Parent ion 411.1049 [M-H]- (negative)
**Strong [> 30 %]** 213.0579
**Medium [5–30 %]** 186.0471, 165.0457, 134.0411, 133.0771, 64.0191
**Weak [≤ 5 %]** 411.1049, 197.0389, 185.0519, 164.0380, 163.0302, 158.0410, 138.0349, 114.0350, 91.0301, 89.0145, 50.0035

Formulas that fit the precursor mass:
C11H19ClF2N10OS (+0.3 ppm), C19H17FN6O2S (+1.0 ppm), C10H26ClN4O9P (-1.0 ppm), C20H19F3O6 (-2.9 ppm), C12H21ClF4N4O5 (-3.6 ppm); 107 CHNOPSFCl formulas within 5 ppm
Candidate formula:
C19H17FN6O2S
Precursor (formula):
C19H16FN6O2S-
Structure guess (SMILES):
CNS(=O)(=O)c1ccc(CNc2ccc3nnc(-c4ccccc4F)n3n2)cc1
Which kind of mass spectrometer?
Orbitrap ID-X, MSn scans merged into one pseudo-MS2
CE:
merged NCE 20/30/40/60
